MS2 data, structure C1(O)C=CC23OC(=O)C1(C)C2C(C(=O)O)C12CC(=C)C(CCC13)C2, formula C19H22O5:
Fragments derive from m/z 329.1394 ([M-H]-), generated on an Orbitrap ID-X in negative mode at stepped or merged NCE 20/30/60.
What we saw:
         No.         Mass         Int.   assignment
---------------------------------------------------
           1       71.050         0.02       C4H7O-
           2      155.087         0.08      C12H11-
           3      193.102         0.03      C15H13-
           4      211.112         0.09     C15H15O-
           5      221.133         0.12      C17H17-
           6      223.148         1.00      C17H19-
           7      237.128         0.15     C17H17O-
           8      241.159         0.05     C17H21O-
           9      255.102         0.04    C16H15O3-
          10      267.138         0.05    C18H19O2-
          11      285.148         0.03    C18H21O3-
          12      329.137         0.43    C19H21O5-
